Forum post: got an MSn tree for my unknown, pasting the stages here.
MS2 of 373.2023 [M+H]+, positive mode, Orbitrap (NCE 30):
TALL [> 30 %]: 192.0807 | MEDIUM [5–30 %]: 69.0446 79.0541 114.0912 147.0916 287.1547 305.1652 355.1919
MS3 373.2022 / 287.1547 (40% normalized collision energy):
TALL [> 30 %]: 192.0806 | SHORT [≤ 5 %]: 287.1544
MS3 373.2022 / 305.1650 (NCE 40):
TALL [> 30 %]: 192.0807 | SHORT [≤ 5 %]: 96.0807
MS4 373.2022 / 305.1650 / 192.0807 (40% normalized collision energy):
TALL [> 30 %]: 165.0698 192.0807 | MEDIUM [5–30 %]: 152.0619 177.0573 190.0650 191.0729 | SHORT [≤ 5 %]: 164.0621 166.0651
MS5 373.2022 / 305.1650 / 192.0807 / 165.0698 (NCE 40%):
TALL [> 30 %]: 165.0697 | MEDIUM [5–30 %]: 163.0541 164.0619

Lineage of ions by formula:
C23H25N4O+, minus C3H6N2O gives C20H19N2+
C23H25N4O+, minus C3H4N2 gives C20H21N2O+, minus C6H11NO gives C14H10N+, minus CHN gives C13H9+
- Candidate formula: C23H24N4O
- SMILES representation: c1(-c2ccc(CNC3CC(Cn4cccn4)CC3O)cc2)ccccc1C#N
